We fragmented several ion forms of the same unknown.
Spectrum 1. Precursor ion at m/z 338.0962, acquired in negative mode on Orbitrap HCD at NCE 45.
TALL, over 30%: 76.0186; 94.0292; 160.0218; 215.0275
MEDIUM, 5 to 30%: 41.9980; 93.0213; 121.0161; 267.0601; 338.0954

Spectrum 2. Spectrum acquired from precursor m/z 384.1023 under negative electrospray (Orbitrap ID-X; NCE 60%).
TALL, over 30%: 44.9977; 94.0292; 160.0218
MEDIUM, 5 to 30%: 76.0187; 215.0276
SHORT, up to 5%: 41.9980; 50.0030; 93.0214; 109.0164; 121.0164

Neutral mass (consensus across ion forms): 339.1035 from 338.0962 as [M-H]-, 339.1041 from 384.1023 as [M+HCOO]-
{"formula": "C18H17N3O2S", "fragments": "from the [M-H]- precursor, 215.0275 C11H7N2OS-, 160.0218 C9H6NS-, 94.0292 C5H4NO-, 76.0186 C5H2N-, 41.9980 CNO-", "smiles": "CCOc1ccc(C(=O)NCc2cncc(-c3cccs3)c2)cn1"}
